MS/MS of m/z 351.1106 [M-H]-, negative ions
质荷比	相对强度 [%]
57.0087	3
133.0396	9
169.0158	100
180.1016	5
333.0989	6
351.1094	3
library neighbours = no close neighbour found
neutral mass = 352.1190
candidate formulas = C13H25ClF3O3P (-0.9 ppm), C11H13F5N8 (-1.3 ppm), C17H21ClN2O4 (-3.1 ppm), C14H24O8S (-3.7 ppm); 43 CHNOPSFCl formulas within 5 ppm
formula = C17H21ClN2O4
fragments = 333.0989 C17H18ClN2O3-; 169.0158 C7H6ClN2O-; 133.0396 C7H5N2O-
rdbe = 8
smiles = CC1(C(=O)O)CCC(C(=O)NNC(=O)c2ccccc2Cl)C1(C)C
instrument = Orbitrap ID-X
collision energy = NCE 30
